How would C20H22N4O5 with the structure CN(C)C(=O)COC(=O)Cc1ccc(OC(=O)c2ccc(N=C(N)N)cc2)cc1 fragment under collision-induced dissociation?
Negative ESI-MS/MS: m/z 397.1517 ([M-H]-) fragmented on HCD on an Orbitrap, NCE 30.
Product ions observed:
86.061 <68> C4H8NO-
106.042 <107>
133.029 <70> C8H5O2-
236.092 <999> C12H14NO4-
252.065 <84>
294.088 <102> C16H12N3O3-
